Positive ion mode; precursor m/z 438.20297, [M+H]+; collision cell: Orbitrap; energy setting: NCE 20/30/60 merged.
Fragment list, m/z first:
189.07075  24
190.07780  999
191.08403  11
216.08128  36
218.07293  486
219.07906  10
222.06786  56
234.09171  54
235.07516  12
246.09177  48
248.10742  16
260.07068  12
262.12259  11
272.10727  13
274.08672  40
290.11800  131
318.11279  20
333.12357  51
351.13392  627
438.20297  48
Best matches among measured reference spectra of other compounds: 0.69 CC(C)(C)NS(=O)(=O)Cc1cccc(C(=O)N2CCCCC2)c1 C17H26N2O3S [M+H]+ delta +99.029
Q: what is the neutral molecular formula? C24H27N3O5
Determine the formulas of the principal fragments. 351.13392 C20H19N2O4+, 218.07293 C16H10O+, 190.07780 C15H10+
RDBE: 13
SMILES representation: CC(O)C(NC(=O)c1ccc(C#Cc2ccc(CN3CCOCC3)cc2)cc1)C(=O)NO
